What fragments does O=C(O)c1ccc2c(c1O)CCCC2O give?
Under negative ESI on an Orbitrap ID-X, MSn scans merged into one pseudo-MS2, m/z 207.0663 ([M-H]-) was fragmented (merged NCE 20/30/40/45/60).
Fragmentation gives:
207.0652: 100.0, 163.0760: 42.1, 161.0606: 5.8, 145.0656: 54.1, 143.0500: 63.4, 135.0450: 7.5, 115.0552: 10.6, 107.0501: 46.6
